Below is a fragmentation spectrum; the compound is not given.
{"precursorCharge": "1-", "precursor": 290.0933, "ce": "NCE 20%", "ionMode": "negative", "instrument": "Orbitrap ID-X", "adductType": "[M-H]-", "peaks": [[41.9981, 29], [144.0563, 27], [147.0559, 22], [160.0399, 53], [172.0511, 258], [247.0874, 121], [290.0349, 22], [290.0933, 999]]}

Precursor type [M-H]-; M(neutral) = 290.0933 + 1.0073 = 291.1006 Da.
With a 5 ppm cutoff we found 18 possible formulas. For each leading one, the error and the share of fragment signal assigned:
C17H13N3O2 -0.7 ppm, 100%
C8H15FN7O2P -1.1 ppm, 100%
C10H18F4NO2P -1.9 ppm, 85%
C11H18ClF4NO -2.5 ppm, 85%
Tied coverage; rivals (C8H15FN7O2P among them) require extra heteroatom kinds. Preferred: C17H13N3O2, -0.7 ppm, RDBE 13.
Top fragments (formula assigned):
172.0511 C9H6N3O-, loss of C8H6O
160.0399 C9H6NO2-, loss of C8H6N2
Observed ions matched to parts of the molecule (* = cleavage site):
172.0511 *C(=O)NCc1nc2ccccc2[nH]1
160.0399 *NC(=O)c1coc2ccccc12
Identified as O=C(NCc1nc2ccccc2[nH]1)c1coc2ccccc12 (molecular formula C17H13N3O2).
